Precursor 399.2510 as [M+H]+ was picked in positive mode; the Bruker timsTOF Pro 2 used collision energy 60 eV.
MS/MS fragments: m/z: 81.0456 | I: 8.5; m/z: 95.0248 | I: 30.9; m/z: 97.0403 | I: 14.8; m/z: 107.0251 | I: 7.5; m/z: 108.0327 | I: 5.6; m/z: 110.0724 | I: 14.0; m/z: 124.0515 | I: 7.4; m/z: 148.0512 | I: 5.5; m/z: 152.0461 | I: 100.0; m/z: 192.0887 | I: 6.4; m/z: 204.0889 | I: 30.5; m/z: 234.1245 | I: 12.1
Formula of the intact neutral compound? C21H30N6O2. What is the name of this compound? 1-[(cyclohexylcarbamoyl)methyl]-N-(1-cyclopentyl-5-methyl-1H-pyrazol-4-yl)-1H-pyrazole-4-carboxamide. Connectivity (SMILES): Cc1c(NC(=O)c2cnn(CC(=O)NC3CCCCC3)c2)cnn1C1CCCC1.
